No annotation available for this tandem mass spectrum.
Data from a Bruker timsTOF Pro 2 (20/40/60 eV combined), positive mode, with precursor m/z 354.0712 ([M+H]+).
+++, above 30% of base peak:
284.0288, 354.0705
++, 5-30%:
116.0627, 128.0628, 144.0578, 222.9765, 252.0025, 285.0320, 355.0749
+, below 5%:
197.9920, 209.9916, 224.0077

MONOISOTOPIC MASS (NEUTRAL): 353.0627
Interpret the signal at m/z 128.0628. C10H8+
Elemental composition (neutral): C16H20BrNO3
Note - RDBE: 7
Key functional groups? ester, amide, methoxy, benzene ring, pyrrolidine, aryl bromide
Please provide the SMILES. CCCC(=O)N1CC(C(=O)OC)C(c2ccc(Br)cc2)C1
